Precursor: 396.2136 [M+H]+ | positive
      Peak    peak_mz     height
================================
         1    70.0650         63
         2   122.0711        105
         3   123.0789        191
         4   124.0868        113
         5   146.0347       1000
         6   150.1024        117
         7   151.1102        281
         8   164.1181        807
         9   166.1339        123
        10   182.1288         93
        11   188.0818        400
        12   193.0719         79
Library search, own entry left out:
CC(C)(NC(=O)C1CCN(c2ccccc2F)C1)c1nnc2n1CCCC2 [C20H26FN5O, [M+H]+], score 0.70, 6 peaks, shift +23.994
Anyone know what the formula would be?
C20H25N7O2
Give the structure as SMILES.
Cc1cc(N2CCCC(NC(=O)c3cnc4c(cnn4C(C)C)c3)C2=O)n(C)n1
Instrument:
Orbitrap ID-X
Collision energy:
NCE 60
